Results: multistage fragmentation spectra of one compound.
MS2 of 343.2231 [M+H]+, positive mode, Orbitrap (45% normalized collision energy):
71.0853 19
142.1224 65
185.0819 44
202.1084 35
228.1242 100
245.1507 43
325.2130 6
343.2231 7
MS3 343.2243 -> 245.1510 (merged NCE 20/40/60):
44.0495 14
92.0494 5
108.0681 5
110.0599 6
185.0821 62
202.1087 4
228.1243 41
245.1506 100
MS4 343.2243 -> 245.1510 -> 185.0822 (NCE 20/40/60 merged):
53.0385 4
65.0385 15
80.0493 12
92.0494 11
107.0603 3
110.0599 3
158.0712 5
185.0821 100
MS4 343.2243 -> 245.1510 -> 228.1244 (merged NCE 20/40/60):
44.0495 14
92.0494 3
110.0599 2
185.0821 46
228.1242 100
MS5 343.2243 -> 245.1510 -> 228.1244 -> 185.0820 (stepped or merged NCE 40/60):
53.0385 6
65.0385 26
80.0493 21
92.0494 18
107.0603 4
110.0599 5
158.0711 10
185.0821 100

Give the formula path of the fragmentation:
C18H27N6O+ -(C6H10O)-> C12H17N6+ -(C2H8N2)-> C10H9N4+
C18H27N6O+ -(C6H10O)-> C12H17N6+ -(H3N)-> C12H14N5+ -(C2H5N)-> C10H9N4+
Elemental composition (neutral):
C18H26N6O
Suggested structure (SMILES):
CCC(CC)C(=O)NCCNc1ccc(Nc2cccc(C)n2)nn1
